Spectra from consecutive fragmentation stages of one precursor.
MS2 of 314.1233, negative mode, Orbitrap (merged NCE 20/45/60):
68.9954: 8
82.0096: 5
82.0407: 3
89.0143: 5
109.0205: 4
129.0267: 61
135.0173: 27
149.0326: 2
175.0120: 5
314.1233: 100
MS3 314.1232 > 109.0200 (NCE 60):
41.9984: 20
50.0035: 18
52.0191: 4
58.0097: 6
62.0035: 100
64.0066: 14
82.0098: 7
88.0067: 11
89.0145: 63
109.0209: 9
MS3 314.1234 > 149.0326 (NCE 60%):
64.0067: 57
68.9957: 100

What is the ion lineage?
C13H15F3N5O- -(C8H13F2N3O)-> C5H2FN2-
C13H15F3N5O- -(C8H11N3O)-> C5H4F3N2-
{"adduct": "[M-H]-", "formula": "C13H16F3N5O", "smiles": "CCCCn1nccc1NC(=O)Cn1ccc(C(F)(F)F)n1"}
